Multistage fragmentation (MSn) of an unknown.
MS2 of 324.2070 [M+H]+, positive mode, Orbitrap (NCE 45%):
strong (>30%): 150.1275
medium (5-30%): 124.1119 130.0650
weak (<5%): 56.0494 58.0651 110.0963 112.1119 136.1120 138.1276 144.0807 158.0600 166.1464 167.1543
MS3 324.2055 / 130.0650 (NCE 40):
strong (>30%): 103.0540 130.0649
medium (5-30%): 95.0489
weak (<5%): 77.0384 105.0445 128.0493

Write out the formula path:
C20H26N3O+, minus C11H18N2O gives C9H8N+
{"formula": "C20H25N3O", "smiles": "O=C(Cc1c[nH]c2ccccc12)N1CC(N2CC3CCCC3C2)C1"}
